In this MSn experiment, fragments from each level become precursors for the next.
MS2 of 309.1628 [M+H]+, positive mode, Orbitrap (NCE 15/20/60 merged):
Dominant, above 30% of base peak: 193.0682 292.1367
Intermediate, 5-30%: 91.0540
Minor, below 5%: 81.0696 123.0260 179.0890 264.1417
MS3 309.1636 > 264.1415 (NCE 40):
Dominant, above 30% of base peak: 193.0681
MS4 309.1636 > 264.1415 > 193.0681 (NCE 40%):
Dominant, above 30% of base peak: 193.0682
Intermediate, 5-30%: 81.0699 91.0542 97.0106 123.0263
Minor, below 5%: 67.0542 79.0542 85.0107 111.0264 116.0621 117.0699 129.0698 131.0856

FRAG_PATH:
C16H25N2O2S+ -(CH3NO)-> C15H22NOS+ -(C4H9N)-> C11H13OS+
{"formula": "C16H24N2O2S", "smiles": "CC(C)N(CC(N)=O)C(=O)c1csc(C2CCCCC2)c1"}
